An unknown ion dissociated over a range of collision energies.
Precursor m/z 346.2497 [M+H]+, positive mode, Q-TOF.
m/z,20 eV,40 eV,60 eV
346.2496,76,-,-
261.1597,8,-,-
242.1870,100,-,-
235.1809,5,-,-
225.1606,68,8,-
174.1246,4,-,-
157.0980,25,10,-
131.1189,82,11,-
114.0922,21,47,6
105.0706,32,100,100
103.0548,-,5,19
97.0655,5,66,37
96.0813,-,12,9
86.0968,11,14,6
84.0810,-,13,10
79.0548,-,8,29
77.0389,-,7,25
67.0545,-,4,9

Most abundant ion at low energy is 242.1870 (C12H24N3O2+); at high energy it is 105.0706 (C8H9+).
1. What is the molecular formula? C20H31N3O2
2. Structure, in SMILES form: CC(NC1(CNC(=O)NC(C)C2CC2)CCOCC1)c1ccccc1
